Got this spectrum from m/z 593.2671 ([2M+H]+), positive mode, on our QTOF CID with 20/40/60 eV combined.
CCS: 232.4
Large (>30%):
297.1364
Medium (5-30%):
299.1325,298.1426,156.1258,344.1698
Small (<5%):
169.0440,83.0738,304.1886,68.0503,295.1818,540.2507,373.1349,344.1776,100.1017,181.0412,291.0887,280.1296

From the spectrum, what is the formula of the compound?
C15H21ClN2O2
Translate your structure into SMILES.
Cc1cc(Cl)ccc1OC(C)C(=O)N1CCC(CN)C1
Name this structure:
1-[3-(aminomethyl)pyrrolidin-1-yl]-2-(4-chloro-2-methylphenoxy)propan-1-one
